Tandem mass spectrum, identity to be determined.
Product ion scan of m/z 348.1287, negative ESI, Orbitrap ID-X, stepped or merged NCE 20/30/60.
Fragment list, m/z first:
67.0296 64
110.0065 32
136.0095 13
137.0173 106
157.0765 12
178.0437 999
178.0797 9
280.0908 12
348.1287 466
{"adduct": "[M-H]-", "formula": "C19H19N5S", "rdbe": "13", "groups": "aniline nitrogen; benzene ring; thiophene; imidazole; pyrimidine", "smiles": "Cc1nc(NCc2ccccc2Cn2ccnc2)c2c(C)csc2n1"}
